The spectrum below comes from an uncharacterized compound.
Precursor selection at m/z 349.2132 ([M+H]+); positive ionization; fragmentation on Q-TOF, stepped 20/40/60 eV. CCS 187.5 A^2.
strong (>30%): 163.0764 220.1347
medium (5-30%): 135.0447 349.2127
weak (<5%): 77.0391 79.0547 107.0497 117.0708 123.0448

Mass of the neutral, [M+H]+ basis: 349.2132 - 1.0073 = 348.2059 Da
How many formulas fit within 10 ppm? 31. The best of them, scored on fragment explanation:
C19H28N2O4 +2.9 ppm, 100%
C10H27F3N8S +8.0 ppm, 81%
C24H28O2 -8.6 ppm, 64%
C16H30ClFN4O -9.5 ppm, 83%
C19H28N2O4 explains the most fragment signal, so it is taken as the formula (+2.9 ppm, 7 rings plus double bonds).
My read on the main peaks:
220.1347 C13H18NO2+, loss of C6H11NO2
163.0764 C10H11O2+, loss of C9H18N2O2
135.0447 C8H7O2+, loss of C11H22N2O2
117.0708 C9H9+, loss of C10H20N2O4
107.0497 C7H7O+, loss of C12H22N2O3
77.0391 C6H5+, loss of C13H24N2O4; phenyl
Substructure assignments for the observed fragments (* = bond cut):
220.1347 *C(C)(C)NCc1cccc2c1OCCCO2
163.0764 *Cc1cccc2c1OCCCO2
Best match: CC(C)(NCc1cccc2c1OCCCO2)C(=O)N1CCC(O)CC1 [C19H28N2O4]
